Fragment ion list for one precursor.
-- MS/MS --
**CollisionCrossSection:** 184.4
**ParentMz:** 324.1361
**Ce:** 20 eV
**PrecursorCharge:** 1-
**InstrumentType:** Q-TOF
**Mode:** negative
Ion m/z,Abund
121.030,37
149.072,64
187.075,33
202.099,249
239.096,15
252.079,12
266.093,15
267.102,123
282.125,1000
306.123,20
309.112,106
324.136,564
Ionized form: [M-H]-. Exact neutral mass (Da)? 325.1426. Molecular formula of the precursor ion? C18H18N3O3-. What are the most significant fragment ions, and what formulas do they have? 309.112 C17H15N3O3-, 282.125 C16H16N3O2-, 202.099 C11H12N3O-, 121.030 C7H5O2-. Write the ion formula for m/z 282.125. C16H16N3O2-. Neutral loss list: CH3 (a methyl radical) to 309.112. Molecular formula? C18H19N3O3. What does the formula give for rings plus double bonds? 11. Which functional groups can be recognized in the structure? amide, methoxy, benzene ring, furan, pyrazole. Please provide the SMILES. COc1ccc(-c2cc(N(C)C(=O)c3cc(C)oc3C)n[nH]2)cc1.
